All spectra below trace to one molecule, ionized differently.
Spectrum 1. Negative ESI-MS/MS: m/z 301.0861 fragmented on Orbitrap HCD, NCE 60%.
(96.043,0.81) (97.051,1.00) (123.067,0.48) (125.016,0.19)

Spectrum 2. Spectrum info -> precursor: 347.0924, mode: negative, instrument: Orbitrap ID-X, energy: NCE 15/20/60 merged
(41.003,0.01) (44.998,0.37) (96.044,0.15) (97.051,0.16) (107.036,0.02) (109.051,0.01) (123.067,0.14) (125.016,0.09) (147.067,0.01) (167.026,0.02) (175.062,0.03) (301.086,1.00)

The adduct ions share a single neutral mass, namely 302.0934 from 301.0861 as [M-H]-, 302.0942 from 347.0924 as [M+HCOO]-.
1. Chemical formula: C15H15ClN4O
2. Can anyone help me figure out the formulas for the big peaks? from the [M+HCOO]- precursor, 175.062 C8H7N4O-, 125.016 C7H6Cl-, 97.051 C3H5N4-, 96.044 C3H4N4-
3. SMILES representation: Cc1nc(NCc2ccc(-c3cccc(Cl)c3C)o2)n[nH]1
